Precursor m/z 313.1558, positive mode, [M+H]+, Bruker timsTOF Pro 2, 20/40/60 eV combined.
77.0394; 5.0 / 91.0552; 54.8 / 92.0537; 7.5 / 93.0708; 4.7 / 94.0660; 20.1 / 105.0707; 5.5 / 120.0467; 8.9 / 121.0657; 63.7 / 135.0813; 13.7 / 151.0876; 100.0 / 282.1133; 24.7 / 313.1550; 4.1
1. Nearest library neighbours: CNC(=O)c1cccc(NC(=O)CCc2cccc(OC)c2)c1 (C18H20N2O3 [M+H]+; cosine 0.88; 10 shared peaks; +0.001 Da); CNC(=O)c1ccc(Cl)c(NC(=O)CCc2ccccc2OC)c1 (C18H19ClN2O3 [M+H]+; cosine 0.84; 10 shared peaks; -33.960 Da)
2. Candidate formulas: C12H26Cl2N4O (+0.5 ppm), C18H20N2O3 (+3.6 ppm), C12H21N6O2P (+6.9 ppm), C15H21F5O (-8.8 ppm); 36 CHNOPSFCl formulas within 10 ppm
3. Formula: C18H20N2O3
4. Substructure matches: amide, methoxy, benzene ring
5. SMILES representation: CNC(=O)c1cccc(NC(=O)CCc2ccccc2OC)c1
